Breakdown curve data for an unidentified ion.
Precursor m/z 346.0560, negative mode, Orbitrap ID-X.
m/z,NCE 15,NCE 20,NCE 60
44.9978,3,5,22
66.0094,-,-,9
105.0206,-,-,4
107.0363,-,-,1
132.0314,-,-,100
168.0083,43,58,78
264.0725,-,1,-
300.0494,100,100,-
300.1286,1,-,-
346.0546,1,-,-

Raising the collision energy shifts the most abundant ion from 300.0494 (C10H11ClN5O4-) to 132.0314 (C5H2N5-).
ADDUCT: [M+HCOO]-
FRAGMENTS: 300.0494 C10H11ClN5O4-, 168.0083 C5H3ClN5-, 132.0314 C5H2N5-
FORMULA: C10H12ClN5O4
NP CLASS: Carbohydrates; Nucleosides; Purine nucleos(t)ides
SMILES: c12nc(Cl)nc(N)c1ncn2C1OC(CO)C(O)C1O
NAME: 2-Chloroadenosine
REPORTED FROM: Ophiocordyceps sinensis
